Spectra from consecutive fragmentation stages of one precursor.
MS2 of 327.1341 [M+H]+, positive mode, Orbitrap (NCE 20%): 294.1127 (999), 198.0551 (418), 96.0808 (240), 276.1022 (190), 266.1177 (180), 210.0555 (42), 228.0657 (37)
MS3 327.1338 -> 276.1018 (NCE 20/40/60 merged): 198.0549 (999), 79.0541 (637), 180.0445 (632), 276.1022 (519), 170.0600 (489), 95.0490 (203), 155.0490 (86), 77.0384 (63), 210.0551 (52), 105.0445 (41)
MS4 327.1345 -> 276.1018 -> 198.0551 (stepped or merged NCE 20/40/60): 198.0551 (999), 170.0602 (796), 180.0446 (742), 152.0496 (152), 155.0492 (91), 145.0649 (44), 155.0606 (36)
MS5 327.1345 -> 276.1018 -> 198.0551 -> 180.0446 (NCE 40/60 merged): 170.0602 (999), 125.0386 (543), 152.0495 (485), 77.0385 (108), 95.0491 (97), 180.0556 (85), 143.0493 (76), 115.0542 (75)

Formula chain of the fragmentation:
C18H19N2O4+ -(H5NO2)-> C18H14NO2+ -(C6H6)-> C12H8NO2+ -(H2O)-> C12H6NO+
FORMULA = C18H18N2O4
CLASS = Organoheterocyclic compounds > Isoquinolines and derivatives > Isoquinolones and derivatives
SMILES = O=C(CCCCCN1C(=O)c2cccc3cccc(c23)C1=O)NO
NAME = scriptaid
